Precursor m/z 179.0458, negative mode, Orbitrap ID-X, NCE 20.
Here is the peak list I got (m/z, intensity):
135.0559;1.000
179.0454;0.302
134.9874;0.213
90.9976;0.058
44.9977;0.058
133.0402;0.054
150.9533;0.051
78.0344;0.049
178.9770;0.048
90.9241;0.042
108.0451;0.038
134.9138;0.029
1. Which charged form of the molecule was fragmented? [M-H]-
2. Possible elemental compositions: C6H10F2N2S (-1.1 ppm), C8H8N2O3 (-2.3 ppm)
3. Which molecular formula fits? C8H8N2O3
4. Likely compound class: Organic acids and derivatives > Carboxylic acids and derivatives > Amino acids, peptides, and analogues
5. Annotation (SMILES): O=C(O)CNC(=O)c1cccnc1
6. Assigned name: Nicotinuric acid
